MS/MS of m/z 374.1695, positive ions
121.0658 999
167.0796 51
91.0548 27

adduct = [M+H]+
formula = C17H22F3N3O3
diagnostic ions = 91.0548 = benzyl/tropylium
rdbe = 7
smiles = COc1ccc(CN(C)C(=O)CN2CCN(CC(F)(F)F)C(=O)C2)cc1
instrument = Bruker timsTOF Pro 2
collision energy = 40 eV
ccs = 184.2
